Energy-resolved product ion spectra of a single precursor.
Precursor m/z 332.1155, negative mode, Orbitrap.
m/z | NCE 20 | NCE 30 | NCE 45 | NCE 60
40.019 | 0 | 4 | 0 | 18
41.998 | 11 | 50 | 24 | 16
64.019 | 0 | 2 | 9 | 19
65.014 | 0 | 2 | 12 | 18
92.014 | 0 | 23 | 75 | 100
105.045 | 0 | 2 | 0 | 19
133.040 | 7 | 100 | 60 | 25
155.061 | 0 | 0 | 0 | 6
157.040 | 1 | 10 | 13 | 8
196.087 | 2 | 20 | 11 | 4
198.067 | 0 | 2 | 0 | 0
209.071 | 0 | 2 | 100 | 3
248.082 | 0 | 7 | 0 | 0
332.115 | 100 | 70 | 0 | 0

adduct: [M-H]-
fragments: 133.040 C7H5N2O-, 105.045 C6H5N2-, 65.014 C3HN2-, 64.019 C4H2N-, 41.998 CNO-
formula: C18H15N5O2
smiles: Cc1ccn(-c2cccc(NC(=O)c3cc(-c4ccoc4)n[nH]3)c2)n1
